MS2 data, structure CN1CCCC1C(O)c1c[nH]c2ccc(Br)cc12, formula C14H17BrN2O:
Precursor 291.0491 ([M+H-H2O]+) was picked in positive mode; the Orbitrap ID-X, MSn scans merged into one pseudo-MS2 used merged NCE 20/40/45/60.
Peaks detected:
(42.0338, 23)
(44.0494, 47)
(84.0806, 64)
(96.0807, 163)
(97.0885, 21)
(117.0572, 26)
(120.0806, 25)
(129.0572, 57)
(130.0651, 71)
(143.0728, 22)
(155.0729, 27)
(168.0808, 24)
(183.0917, 60)
(184.0995, 35)
(197.1073, 25)
(207.9757, 140)
(211.1230, 70)
(212.1309, 117)
(276.0257, 49)
(291.0490, 999)
